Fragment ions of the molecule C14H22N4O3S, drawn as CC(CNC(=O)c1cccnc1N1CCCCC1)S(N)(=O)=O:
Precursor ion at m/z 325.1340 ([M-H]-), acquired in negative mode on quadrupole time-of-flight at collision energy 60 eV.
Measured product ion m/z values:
|peak_mz|int (%)|label|
|---|---|---|
|61.9703|75|NOS-|
|63.9620|47|O2S-|
|79.9819|100|H2NO2S-|
